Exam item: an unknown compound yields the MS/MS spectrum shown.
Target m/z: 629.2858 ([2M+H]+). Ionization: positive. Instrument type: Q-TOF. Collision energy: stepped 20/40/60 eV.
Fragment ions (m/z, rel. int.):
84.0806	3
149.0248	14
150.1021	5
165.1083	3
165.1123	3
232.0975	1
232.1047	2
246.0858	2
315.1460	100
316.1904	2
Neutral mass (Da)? 314.1379. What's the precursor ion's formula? C32H37N8O6+. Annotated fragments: 315.1460 C16H19N4O3+, 150.1021 C8H12N3+, 149.0248 C8H5O3+. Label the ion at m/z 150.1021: C8H12N3+. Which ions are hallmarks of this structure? 84.0806 = tetrahydropyridinium (piperidine type). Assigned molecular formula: C16H18N4O3. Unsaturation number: 10. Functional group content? amide, benzene ring, piperidine. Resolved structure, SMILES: Cc1nc(C2CCCCN2C(=O)c2cccc3c2OCO3)n[nH]1.
